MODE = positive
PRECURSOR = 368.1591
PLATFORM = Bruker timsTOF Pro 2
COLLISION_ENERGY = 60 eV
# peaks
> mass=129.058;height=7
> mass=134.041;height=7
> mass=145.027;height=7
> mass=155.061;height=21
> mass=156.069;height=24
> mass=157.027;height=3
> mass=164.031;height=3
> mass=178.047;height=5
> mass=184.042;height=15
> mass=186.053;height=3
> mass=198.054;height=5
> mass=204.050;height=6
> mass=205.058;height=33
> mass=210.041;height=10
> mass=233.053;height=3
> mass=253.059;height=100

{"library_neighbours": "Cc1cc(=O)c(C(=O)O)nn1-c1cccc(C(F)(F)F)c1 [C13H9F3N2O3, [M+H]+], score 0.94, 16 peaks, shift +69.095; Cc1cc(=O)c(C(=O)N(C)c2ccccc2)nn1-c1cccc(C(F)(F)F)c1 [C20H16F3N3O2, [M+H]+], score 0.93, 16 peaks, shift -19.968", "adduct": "[M+H]+", "neutral_mass": "367.1508", "formula": "C18H20F3N3O2", "precursor_ion": "C18H21F3N3O2+", "fragments": "253.059 C12H8F3N2O+; 210.041 C10H5F3N2+; 156.069 C10H8N2+; 145.027 C7H4F3+", "groups": "amide; benzene ring; pyrazole; trifluoromethyl", "smiles": "Cc1cc(C(=O)N(C)CC2CCCO2)nn1-c1cccc(C(F)(F)F)c1"}
